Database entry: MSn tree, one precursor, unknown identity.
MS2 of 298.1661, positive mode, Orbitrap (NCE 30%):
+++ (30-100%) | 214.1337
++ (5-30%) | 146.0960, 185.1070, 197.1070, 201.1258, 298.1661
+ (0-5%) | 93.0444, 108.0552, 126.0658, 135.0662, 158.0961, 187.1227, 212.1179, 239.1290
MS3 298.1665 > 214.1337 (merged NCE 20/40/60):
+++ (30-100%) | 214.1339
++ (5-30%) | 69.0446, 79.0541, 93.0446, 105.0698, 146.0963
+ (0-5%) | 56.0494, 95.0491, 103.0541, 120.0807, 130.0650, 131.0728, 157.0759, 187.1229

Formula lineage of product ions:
C16H20N5O+ -(C3H4N2O)-> C13H16N3+
Adduct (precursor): [M+H]+
What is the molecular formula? C16H19N5O
Putative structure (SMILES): Cc1ccc(C)c(-n2ncc(NCc3noc(C)n3)c2C)c1
